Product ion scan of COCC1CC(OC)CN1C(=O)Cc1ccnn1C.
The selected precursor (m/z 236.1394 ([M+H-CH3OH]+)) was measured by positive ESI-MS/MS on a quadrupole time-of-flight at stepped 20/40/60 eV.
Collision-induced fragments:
- Intense, > 30 %: 95.0604 [C5H7N2+] 236.1402 [C12H18N3O2+]
- Moderate, 5–30 %: 80.0494 [C5H6N+] 82.0655 [C5H8N+]
- Faint, ≤ 5 %: 67.0402 [C4H5N+] 67.0536 [C5H7+] 114.0907 [C6H12NO+] 135.0787
